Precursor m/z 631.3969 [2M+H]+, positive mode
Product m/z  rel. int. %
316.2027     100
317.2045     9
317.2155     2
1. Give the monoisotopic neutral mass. 315.1947
2. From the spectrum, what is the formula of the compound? C18H25N3O2
3. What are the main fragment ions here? 316.2027 C18H26N3O2+
4. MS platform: Bruker timsTOF Pro 2
5. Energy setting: 20 eV
6. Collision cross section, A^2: 262.7
